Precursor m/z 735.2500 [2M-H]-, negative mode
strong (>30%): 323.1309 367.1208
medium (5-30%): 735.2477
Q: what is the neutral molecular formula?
C19H17FN4O3
Exercise: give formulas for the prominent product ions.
367.1208 C19H16FN4O3-
From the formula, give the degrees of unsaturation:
13
MS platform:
Bruker timsTOF Pro 2
CE:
20 eV
CCS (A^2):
251.1
